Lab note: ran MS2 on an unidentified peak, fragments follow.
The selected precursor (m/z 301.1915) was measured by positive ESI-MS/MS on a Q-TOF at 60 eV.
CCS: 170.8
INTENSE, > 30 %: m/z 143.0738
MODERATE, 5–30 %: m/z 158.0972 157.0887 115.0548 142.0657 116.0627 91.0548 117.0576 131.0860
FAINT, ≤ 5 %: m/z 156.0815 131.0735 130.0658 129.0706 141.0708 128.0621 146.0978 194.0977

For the [M+H]+ case the neutral comes to 301.1915 - 1.0073 = 300.1842 Da.
Candidate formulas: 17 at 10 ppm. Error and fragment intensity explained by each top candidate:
C9H26FN6O2P +1.1 ppm, 37%
C18H24N2O2 +1.5 ppm, 93%
C8H22F2N8O2 +2.8 ppm, 24%
C11H21FN8O +6.6 ppm, 71%
The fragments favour C18H24N2O2 (+1.5 ppm; RDBE 8).
Fragment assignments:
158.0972 C11H12N+, loss of C7H13NO2
157.0887 C11H11N+, loss of C7H14NO2
156.0815 C11H10N+, loss of C7H15NO2
143.0738 C10H9N+, loss of C8H16NO2
142.0657 C10H8N+, loss of C8H17NO2
117.0576 C8H7N+, loss of C10H18NO2
115.0548 C9H7+, loss of C9H18N2O2
Annotation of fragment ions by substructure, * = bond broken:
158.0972 *CCc1c[nH]c2c(C)cccc12
157.0887 *CCc1c[nH]c2c(C)cccc12
156.0815 *CCc1c[nH]c2c(C)cccc12
143.0738 *Cc1c[nH]c2c(C)cccc12
This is 2-(1-methoxycyclobutyl)-N-[2-(7-methyl-1H-indol-3-yl)ethyl]acetamide (C18H24N2O2): COC1(CC(=O)NCCc2c[nH]c3c(C)cccc23)CCC1
